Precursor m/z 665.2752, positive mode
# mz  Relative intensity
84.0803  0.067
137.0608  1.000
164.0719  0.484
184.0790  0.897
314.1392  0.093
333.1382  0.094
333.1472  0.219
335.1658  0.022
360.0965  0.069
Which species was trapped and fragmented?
[2M+H]+
Give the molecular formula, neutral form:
C15H19F3N2O3
Equivalents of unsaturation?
6
Which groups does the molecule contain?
methoxy, urea, benzene ring
Annotated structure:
O(C)c1ccc(OC(F)F)c(CNC(=O)NC2CCCC2F)c1
MS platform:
Bruker timsTOF Pro 2
CE:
40 eV
CCS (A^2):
243.8
